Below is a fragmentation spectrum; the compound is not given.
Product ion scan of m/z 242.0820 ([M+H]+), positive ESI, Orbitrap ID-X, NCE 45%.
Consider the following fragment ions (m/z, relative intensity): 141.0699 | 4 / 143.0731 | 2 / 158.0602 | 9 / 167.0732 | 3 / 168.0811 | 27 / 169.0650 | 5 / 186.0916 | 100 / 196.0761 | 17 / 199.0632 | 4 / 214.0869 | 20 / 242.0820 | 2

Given [M+H]+, one obtains M = 242.0820 - 1.0073 = 241.0747 Da.
At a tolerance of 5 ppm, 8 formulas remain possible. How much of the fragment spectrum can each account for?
C7H17ClN3O2P +0.1 ppm, 15%
C7H11N7OS +0.6 ppm, 10%
C6H13ClFN5O2 +2.3 ppm, 81%
C14H11NO3 +3.4 ppm, 100%
C12H13F2NS +4.3 ppm, 3%
The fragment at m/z 168.0811 argues against C6H13ClFN5O2, since only C14H11NO3 gives a fit, namely C12H10N+.
Taking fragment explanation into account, C14H11NO3 ranks highest (+3.4 ppm; RDBE 10).
Given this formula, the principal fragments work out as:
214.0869 C13H12NO2+, loss of carbon monoxide (CO)
196.0761 C13H10NO+, loss of CH2O2
186.0916 C12H12NO+, loss of C2O2
169.0650 C12H9O+, loss of C2H3NO2
168.0811 C12H10N+, loss of C2H2O3
158.0602 C10H8NO+, loss of C4H4O2
141.0699 C11H9+, loss of C3H3NO3
The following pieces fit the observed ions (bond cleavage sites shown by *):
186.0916 *C1=C(c2ccccc2*)NC(=O)C1(C)C
Pretty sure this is CC1(C)C(=O)NC2=C1C(=O)C(=O)c1ccccc12 - formula checks out as C14H11NO3.
